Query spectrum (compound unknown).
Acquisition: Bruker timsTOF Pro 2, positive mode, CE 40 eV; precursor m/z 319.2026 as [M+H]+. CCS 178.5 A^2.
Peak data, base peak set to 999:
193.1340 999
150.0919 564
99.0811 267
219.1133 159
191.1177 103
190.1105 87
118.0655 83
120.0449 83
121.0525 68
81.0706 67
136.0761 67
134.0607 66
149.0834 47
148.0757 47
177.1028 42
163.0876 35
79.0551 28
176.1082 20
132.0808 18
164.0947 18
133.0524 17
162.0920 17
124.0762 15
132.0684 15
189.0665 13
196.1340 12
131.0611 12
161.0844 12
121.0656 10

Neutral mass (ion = [M+H]+): 319.2026 - 1.0073 = 318.1953 Da.
Exam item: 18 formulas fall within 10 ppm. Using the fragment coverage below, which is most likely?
C11H26N8OS +0.9 ppm, 77%
C18H26N2O3 +3.1 ppm, 99%
C12H27N6O2P +6.3 ppm, 80%
C11H23FN8O2 +7.9 ppm, 86%
C13H24F2N6O -8.3 ppm, 76%
Fragment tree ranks C18H26N2O3 first (+3.1 ppm, RDBE 7).
Major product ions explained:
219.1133 C12H15N2O2+, loss of C6H12O
193.1340 C11H17N2O+, loss of C7H10O2
191.1177 C11H15N2O+, loss of C7H12O2
150.0919 C9H12NO+, loss of C9H15NO2
99.0811 C6H11O+, loss of C12H16N2O2
Substructure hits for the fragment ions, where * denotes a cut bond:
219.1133 *C(=O)N1CCN(c2ccccc2OC)CC1
193.1340 *N1CCN(c2ccccc2OC)CC1
191.1177 *N1CCN(c2ccccc2OC)CC1
99.0811 *C1CCCOC1C
The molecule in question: 1-(2-methoxyphenyl)-4-(2-methyloxane-3-carbonyl)piperazine (C18H26N2O3), SMILES COc1ccccc1N1CCN(C(=O)C2CCCOC2C)CC1.
